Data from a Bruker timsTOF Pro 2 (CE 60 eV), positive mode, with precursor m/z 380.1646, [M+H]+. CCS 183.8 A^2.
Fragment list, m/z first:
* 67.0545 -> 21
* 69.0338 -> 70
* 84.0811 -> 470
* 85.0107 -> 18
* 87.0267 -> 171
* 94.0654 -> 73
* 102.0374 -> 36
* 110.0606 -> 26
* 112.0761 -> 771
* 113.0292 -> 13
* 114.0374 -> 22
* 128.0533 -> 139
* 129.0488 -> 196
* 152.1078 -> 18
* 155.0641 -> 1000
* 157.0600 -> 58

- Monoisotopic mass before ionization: 379.1566
- Give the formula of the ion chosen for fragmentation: C18H26N3O4S+
- Peak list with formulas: 155.0641 C7H11N2S+, 129.0488 C5H9N2S+, 112.0761 C6H10NO+, 94.0654 C6H8N+, 84.0811 C5H10N+
- What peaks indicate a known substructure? 84.0811 = tetrahydropyridinium (piperidine type)
- What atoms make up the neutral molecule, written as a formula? C18H25N3O4S
- Rings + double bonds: 8
- Molecule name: 1-[(4,5-dimethyl-1,3-thiazol-2-yl)carbamoyl]ethyl 1-cyclopropanecarbonylpiperidine-4-carboxylate
- Which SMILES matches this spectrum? Cc1nc(NC(=O)C(C)OC(=O)C2CCN(C(=O)C3CC3)CC2)sc1C
